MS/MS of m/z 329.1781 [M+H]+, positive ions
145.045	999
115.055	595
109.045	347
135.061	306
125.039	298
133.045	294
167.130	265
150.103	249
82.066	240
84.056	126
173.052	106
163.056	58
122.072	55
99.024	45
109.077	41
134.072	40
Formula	C18H21FN4O
Fragments	145.045 C10H6F+, 135.061 C9H8F+, 133.045 C9H6F+, 109.045 C7H6F+, 82.066 C5H8N+
Smiles	Cn1cnnc1C1CCN(C(=O)C2CC2c2ccccc2F)CC1
Name	1-[2-(2-fluorophenyl)cyclopropanecarbonyl]-4-(4-methyl-4H-1,2,4-triazol-3-yl)piperidine
Instrument	Bruker timsTOF Pro 2
Collision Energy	60 eV
Ccs	172.0
